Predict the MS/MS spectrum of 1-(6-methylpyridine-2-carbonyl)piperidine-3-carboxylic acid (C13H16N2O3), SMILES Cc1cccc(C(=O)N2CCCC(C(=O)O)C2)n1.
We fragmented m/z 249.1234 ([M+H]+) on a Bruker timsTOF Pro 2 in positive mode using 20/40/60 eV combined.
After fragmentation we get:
strong (>30%): 92.0502 249.1240
medium (5-30%): 65.0390 120.0452 138.0559 231.1133
weak (<5%): 84.0811 203.1179
CCS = 151.8
